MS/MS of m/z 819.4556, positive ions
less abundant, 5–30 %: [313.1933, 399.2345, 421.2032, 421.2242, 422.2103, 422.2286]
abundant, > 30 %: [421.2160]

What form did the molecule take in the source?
[2M+Na]+
Enter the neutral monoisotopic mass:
398.2318
Neutral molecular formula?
C22H30N4O3
SMILES:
CCN(CC1COc2ccccc2O1)C(=O)NCc1ccc(N(CC)CC)nc1
Instrument:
Bruker timsTOF Pro 2
Energy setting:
stepped 20/40/60 eV
CCS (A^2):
279.0
